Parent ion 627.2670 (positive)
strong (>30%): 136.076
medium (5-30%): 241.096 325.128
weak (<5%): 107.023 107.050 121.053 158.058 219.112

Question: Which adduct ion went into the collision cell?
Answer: [2M+Na]+
Question: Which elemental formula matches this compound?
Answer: C15H18N4O3
Question: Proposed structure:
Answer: COc1ccccc1C(NC(=O)NC1CC1)c1noc(C)n1
Question: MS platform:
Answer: Bruker timsTOF Pro 2
Question: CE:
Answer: 60 eV
Question: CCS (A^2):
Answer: 250.7
